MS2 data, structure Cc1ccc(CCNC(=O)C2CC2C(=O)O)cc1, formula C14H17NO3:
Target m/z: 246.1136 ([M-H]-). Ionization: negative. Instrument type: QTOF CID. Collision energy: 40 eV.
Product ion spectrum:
dominant:
84.0459 [C4H6NO-] 110.0243 [C5H4NO2-]
intermediate:
105.0719 [C8H9-] 131.0507 [C9H7O-] 202.1228 [C13H16NO-]
minor:
173.0995 [C12H13O-]
